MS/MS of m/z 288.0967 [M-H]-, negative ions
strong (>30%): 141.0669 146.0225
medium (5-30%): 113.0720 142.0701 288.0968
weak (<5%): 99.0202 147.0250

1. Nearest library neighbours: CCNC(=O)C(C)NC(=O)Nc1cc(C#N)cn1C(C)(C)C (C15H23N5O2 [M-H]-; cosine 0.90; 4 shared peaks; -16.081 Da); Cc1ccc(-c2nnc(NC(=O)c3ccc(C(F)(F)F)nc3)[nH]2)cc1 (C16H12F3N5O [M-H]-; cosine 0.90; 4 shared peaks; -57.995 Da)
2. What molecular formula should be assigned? C12H14F3N3O2
3. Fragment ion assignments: 146.0225 C6H3F3N-, 141.0669 C6H9N2O2-, 113.0720 C5H9N2O-
4. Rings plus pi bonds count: 6
5. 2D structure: C(NC(=O)c1cccnc1C(F)(F)F)C(=O)NC(C)C
6. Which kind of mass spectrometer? Bruker timsTOF Pro 2
7. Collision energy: 20 eV
8. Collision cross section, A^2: 160.7
